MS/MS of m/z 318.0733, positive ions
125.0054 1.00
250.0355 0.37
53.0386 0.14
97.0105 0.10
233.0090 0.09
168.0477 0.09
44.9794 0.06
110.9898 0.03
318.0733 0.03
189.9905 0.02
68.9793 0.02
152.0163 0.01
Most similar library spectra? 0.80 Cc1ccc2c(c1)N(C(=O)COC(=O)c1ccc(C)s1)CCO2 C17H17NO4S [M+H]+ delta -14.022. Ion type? [M+H]+. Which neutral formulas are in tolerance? C17H10F3NO2 (-1.1 ppm), C15H15N3OS2 (+1.2 ppm), C12H11ClF3N5 (+1.6 ppm), C12H13F6NS (-4.0 ppm); 33 CHNOPSFCl formulas within 5 ppm. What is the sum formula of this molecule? C15H15N3OS2. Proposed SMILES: Cc1csc(C(=O)NCC(c2ccsc2)n2cccn2)c1. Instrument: Orbitrap ID-X, MSn scans merged into one pseudo-MS2. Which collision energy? NCE 15/20/30/40/60 merged.
